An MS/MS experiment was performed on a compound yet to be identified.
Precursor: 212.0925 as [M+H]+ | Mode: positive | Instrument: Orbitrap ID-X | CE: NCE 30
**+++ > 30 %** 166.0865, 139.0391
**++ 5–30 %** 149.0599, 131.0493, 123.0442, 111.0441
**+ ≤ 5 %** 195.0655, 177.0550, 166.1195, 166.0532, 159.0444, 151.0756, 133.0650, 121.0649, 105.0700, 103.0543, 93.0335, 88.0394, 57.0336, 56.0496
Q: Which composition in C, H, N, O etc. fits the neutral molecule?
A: C10H13NO4
Q: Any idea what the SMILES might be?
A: c1c(CC(C)(N)C(=O)O)ccc(O)c1O
Q: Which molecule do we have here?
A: methyldopa
